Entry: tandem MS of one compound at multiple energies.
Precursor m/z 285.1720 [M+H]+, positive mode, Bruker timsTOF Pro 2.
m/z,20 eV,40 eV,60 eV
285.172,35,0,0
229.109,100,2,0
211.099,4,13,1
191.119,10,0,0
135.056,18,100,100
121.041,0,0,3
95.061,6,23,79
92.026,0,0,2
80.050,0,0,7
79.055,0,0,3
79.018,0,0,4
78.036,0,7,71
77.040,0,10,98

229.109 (C12H13N4O+) dominates at low energy and 135.056 (C7H7N2O+) at high energy.
{"fragments": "229.109 C12H13N4O+; 211.099 C12H11N4+; 135.056 C7H7N2O+; 95.061 C5H7N2+; 78.036 C5H4N+", "formula": "C16H20N4O", "smiles": "c1c(C(=O)Nc2ccccn2)nn(C(C)(C)C)c1C1CC1", "name": "1-tert-butyl-5-cyclopropyl-N-(pyridin-2-yl)-1H-pyrazole-3-carboxamide"}
